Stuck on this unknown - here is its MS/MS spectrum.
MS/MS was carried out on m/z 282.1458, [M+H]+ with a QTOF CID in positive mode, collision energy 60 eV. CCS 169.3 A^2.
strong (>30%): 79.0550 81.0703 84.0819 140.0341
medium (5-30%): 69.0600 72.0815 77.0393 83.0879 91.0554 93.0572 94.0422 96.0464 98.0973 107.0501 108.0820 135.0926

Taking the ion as [M+H]+, the neutral mass is 282.1458 - 1.0073 = 281.1385 Da.
17 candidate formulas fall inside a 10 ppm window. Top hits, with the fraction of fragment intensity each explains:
C13H19N3O4 +3.4 ppm, 95%
C11H21F2N3OS +4.2 ppm, 80%
C11H16FN7O -5.4 ppm, 95%
C13H19F4NO -6.2 ppm, 80%
C13H20ClN5 -7.8 ppm, 82%
Equal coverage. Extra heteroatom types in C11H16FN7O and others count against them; C13H19N3O4 stands (+3.4 ppm, RDBE 6).
Product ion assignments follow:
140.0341 C6H6NO3+, loss of C7H14N2O
135.0926 C8H11N2+, loss of C5H9NO4
98.0973 C6H12N+, loss of C7H8N2O4
96.0464 C5H6NO+, loss of C8H14N2O3
91.0554 C7H7+, loss of C6H13N3O4
84.0819 C5H10N+, loss of C8H10N2O4; tetrahydropyridinium (piperidine type)
81.0703 C6H9+, loss of C7H11N3O4
79.0550 C6H7+, loss of C7H13N3O4
72.0815 C4H10N+, loss of C9H10N2O4
Give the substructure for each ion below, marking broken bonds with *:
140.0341 *C(=O)c1coc(COC)n1
96.0464 *CC(=O)NC(*)(C)C
These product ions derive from COCc1nc(C(=O)NC2CCC(=O)NC2(C)C)co1, molecular formula C13H19N3O4.
